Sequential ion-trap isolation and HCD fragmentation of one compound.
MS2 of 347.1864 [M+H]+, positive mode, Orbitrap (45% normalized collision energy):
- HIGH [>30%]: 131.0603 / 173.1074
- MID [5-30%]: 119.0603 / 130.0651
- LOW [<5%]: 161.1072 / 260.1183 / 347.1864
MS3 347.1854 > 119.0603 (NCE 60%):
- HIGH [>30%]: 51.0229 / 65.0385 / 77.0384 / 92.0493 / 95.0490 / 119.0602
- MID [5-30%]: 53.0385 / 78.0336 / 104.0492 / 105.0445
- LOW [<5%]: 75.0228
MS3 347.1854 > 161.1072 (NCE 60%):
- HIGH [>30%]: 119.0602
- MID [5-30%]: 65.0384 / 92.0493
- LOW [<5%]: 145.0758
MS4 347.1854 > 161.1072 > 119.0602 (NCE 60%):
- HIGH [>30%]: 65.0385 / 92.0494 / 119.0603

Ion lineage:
C21H23N4O+ -(C14H16N2O)-> C7H7N2+
C21H23N4O+ -(C11H10N2O)-> C10H13N2+ -(C3H6)-> C7H7N2+
Formula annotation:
C21H22N4O
Candidate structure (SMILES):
CC(C)n1cnc2cc(CNC(=O)Cc3c[nH]c4ccccc34)ccc21
Title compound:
2-(1H-INDOL-3-YL)-N-{[1-(PROPAN-2-YL)-1H-1,3-BENZODIAZOL-5-YL]METHYL}ACETAMIDE
